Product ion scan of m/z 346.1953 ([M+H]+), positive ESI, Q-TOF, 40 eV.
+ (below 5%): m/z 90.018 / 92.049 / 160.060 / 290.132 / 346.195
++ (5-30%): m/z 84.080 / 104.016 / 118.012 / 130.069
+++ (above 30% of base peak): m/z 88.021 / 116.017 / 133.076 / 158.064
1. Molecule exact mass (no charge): 345.1875
2. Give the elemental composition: C19H27N3OS
3. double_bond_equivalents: 8
4. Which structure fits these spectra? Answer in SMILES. Cc1nc2ccccc2n1C1CCN(C(=O)CSC(C)(C)C)CC1
